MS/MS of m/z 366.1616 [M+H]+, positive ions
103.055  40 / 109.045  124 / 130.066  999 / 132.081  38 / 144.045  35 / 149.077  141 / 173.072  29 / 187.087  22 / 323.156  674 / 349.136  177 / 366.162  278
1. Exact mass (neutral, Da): 365.1540
2. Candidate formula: C21H20FN3O2
3. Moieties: amide, benzene ring, indole, pyrrolidine, aryl fluoride
4. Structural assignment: NC(=O)c1cn(CC(=O)N2CCCC2c2ccc(F)cc2)c2ccccc12
5. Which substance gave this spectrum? 1-{2-[2-(4-fluorophenyl)pyrrolidin-1-yl]-2-oxoethyl}-1H-indole-3-carboxamide
6. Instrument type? Bruker timsTOF Pro 2
7. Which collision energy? 20/40/60 eV combined
8. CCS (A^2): 187.5
